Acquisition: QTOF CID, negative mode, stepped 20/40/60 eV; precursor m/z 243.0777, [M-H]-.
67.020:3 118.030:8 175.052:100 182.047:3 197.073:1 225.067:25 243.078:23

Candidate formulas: C13H12N2O3 (+0.8 ppm), C10H19ClF2S (-5.9 ppm), C7H14F2N2O5 (-8.6 ppm); 21 CHNOPSFCl formulas within 10 ppm. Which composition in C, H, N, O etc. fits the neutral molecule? C13H12N2O3. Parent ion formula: C13H11N2O3-. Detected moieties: amide, benzene ring, furan. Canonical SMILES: CNC(=O)c1ccccc1NC(=O)c1ccco1.
